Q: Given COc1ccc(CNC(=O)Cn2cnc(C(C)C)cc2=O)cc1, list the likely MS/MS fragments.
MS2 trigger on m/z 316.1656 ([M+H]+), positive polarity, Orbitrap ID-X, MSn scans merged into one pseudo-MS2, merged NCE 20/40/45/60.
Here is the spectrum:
77.038 <11> (C6H5+)
78.046 <47> (C6H6+)
91.054 <16> (C7H7+)
121.065 <100> (C8H9O+)
139.086 <32> (C7H11N2O+)
260.100 <48>
316.164 <36> (C17H22N3O3+)
